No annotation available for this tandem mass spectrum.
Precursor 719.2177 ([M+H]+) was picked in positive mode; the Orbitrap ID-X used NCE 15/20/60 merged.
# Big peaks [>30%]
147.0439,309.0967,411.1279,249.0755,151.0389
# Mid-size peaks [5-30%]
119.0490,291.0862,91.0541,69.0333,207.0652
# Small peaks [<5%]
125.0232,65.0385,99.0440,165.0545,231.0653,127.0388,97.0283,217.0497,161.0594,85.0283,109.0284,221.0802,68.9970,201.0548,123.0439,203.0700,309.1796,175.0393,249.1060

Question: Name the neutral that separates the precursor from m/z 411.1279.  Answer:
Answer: C15H16O7
Question: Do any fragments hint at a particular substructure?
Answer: 147.0439 = coumaroyl acylium; 91.0541 = benzyl/tropylium
Question: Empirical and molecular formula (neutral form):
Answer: C34H38O17
Question: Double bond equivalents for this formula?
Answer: 16
Question: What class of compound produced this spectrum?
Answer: Organic oxygen compounds / Organooxygen compounds
Question: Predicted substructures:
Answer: ester, phenol, alcohol, methoxy, glycoside, benzene ring
Question: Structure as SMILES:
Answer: Oc1ccc(C=CC(=O)OC2C(Oc3cc(OC4OC(CO)C(O)C(O)C4O)cc(C)c3-c3cc(OC)cc(=O)o3)OC(CO)C(O)C2O)cc1
Question: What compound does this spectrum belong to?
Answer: Aloenin B
Question: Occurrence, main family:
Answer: Asphodelaceae
